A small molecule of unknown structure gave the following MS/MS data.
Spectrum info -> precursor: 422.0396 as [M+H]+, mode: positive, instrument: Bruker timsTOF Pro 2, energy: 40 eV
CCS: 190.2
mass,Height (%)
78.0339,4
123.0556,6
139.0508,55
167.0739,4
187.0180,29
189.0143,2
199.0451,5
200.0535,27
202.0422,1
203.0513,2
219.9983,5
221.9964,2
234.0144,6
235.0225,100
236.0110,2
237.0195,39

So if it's [M+H]+, the molecule itself is 422.0396 - 1.0073 = 421.0323 Da.
Filtering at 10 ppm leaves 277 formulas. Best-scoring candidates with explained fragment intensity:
C17H8N7O5P -0.3 ppm, 100%
C18H16ClN3O3S2 +0.4 ppm, 100%
C18H8ClN7O4 -0.7 ppm, 100%
Candidates C18H16ClN3O3S2 and C17H8N7O5P explain the spectrum equally; C18H16ClN3O3S2 is correct (+0.4 ppm, RDBE 12).
Major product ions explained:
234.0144 C12H9ClNS+, loss of C6H8N2O3S
200.0535 C12H10NS+, loss of C6H7ClN2O3S
123.0556 C6H7N2O+, loss of C12H10ClNO2S2
78.0339 C5H4N+, loss of C13H13ClN2O3S2
Suggested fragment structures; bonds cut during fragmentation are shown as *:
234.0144 *Nc1ccccc1Sc1ccc(Cl)cc1
200.0535 *Nc1ccccc1Sc1ccc(*)cc1
123.0556 *c1cc(C(N)=O)n(C)c1
78.0339 *c1cc(*)n(C)c1
The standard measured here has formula C18H16ClN3O3S2 and structure Cn1cc(S(=O)(=O)Nc2ccccc2Sc2ccc(Cl)cc2)cc1C(N)=O.
